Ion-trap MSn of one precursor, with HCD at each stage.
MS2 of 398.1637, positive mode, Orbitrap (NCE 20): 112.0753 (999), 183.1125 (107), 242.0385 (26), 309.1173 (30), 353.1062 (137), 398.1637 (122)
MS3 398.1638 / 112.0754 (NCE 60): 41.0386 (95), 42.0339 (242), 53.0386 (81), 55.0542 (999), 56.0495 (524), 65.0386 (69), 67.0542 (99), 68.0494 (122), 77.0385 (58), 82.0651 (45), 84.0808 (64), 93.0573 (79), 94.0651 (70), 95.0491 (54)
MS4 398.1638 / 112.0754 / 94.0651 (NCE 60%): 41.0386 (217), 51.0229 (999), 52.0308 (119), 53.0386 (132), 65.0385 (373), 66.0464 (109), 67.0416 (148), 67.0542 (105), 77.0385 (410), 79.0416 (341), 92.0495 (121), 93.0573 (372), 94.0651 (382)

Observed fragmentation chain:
C20H24N5O2S+, minus C14H14N4OS gives C6H10NO+, minus H2O gives C6H8N+
Precursor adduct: [M+H]+
Write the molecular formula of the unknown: C20H23N5O2S
Structure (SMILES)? CN(C)C(=O)N1CCC(C(=O)Nc2ncc(Cc3ccc(C#N)cc3)s2)CC1
